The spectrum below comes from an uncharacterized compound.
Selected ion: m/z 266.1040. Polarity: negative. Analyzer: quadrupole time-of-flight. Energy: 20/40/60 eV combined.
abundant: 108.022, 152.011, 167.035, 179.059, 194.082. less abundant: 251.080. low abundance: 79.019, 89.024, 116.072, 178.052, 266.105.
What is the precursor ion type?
[M-H]-
Q: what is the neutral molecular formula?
C13H17NO5
Structural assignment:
CCNC(=O)C(C)OC(=O)c1cc(OC)ccc1O
